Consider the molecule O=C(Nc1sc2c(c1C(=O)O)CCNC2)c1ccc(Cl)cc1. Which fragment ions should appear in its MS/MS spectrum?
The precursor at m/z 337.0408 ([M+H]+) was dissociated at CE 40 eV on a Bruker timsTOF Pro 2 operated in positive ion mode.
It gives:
m/z 75.0240 (33) <C6H3+>,
m/z 111.0007 (113),
m/z 138.9951 (999) <C7H4ClO+>,
m/z 152.0175 (74) <C7H6NOS+>,
m/z 308.0155 (24) <C14H11ClNO3S+>
Collision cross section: 186.9
